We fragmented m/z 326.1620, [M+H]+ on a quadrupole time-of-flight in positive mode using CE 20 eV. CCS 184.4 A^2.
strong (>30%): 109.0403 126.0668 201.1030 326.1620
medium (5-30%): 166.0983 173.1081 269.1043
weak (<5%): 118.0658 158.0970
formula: C17H19N5O2
groups: amide, lactam, pyridine, imidazole
smiles: Cn1cnc(C(=O)NC2CC(=O)N(C3CC3)C2c2cccnc2)c1
name: N-[(2S,3R)-1-cyclopropyl-5-oxo-2-(pyridin-3-yl)pyrrolidin-3-yl]-1-methyl-1H-imidazole-4-carboxamide
